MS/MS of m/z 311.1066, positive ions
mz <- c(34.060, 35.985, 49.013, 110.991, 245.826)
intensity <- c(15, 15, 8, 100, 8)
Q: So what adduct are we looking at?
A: [M+H]+
Q: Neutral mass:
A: 310.0987
Q: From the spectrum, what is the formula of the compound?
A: C14H18N2O4S
Q: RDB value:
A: 7
Q: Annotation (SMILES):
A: CCC(NC(=O)c1ncoc1-c1cccs1)C(OC)OC
Q: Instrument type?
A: Bruker timsTOF Pro 2
Q: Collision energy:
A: 60 eV
Q: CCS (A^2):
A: 244.8
